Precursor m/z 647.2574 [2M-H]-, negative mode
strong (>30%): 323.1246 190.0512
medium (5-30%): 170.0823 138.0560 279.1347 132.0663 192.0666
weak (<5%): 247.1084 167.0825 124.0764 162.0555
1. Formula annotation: C15H20N2O6
2. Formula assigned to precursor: C30H39N4O12-
3. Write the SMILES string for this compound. COCCN(CC(=O)O)C(=O)C1CC(=O)N(Cc2ccco2)C1
4. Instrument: Bruker timsTOF Pro 2
5. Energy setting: 40 eV
6. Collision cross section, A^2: 242.4
